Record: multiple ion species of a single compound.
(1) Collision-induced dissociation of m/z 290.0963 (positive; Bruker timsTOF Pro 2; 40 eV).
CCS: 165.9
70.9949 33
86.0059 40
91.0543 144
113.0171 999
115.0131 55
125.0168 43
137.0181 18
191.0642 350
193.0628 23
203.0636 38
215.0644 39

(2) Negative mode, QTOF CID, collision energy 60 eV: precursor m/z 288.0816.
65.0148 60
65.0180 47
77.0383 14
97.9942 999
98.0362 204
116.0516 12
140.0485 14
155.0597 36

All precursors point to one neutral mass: 289.0890 from 290.0963 as [M+H]+; 289.0889 from 288.0816 as [M-H]-.
- Which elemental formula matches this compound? C14H15N3O2S
- What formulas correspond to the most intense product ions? from the [M+H]+ precursor, 191.0642 C10H11N2S+; 125.0168 C5H5N2S+; 113.0171 C4H5N2S+; 91.0543 C7H7+; 86.0059 C3H4NS+
- Compound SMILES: CC(=O)NCC(=O)Nc1nc(Cc2ccccc2)cs1
- Compound: N-(4-benzyl-1,3-thiazol-2-yl)-2-acetamidoacetamide
